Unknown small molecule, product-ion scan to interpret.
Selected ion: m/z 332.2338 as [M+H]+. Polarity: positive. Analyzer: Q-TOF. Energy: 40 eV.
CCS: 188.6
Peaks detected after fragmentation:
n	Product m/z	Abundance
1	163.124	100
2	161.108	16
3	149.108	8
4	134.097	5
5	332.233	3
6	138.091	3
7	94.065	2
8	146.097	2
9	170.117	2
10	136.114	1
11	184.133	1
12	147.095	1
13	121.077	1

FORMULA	C19H29N3O2
SMILES	COC1CCC2OCCN(Cc3ccc(N4CCCC4)nc3)C2C1
